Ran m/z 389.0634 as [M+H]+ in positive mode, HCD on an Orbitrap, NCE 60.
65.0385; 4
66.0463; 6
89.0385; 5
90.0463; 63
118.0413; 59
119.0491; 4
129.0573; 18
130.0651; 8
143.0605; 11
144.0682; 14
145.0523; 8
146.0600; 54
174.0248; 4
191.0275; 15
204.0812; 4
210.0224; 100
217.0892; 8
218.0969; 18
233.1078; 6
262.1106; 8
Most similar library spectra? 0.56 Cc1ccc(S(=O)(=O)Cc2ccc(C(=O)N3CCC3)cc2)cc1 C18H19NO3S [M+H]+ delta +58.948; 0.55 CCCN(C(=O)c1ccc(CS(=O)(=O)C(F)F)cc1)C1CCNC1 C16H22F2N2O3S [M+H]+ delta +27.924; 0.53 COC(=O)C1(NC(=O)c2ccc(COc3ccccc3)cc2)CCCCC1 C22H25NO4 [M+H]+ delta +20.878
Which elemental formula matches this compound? C18H16N2O4S2
Assign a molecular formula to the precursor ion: C18H17N2O4S2+
Propose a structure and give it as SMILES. C[S+]([O-])Cc1cccc(C(=O)NS(=O)(=O)c2cccc3ncccc23)c1
